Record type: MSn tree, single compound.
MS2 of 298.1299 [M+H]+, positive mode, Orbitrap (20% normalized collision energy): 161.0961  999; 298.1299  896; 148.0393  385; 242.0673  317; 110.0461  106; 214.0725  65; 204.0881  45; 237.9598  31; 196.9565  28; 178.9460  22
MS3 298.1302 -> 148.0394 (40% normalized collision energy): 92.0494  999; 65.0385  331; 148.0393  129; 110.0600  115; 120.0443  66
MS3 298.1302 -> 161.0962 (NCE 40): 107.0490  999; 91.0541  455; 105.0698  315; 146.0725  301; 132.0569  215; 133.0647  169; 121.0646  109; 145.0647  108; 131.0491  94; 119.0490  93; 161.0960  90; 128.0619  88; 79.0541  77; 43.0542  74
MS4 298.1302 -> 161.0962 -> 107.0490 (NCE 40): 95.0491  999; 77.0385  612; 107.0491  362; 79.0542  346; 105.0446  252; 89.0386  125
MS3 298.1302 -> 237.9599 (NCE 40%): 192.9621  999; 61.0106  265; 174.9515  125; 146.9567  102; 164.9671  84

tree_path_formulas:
C15H16N5O2+ -(C4H3N5O)-> C11H13O+ -(C4H6)-> C7H7O+
Determine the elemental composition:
C15H15N5O2
Putative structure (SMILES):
CC1(C)CC(c2nc(-c3ncn[nH]3)no2)c2ccccc2O1
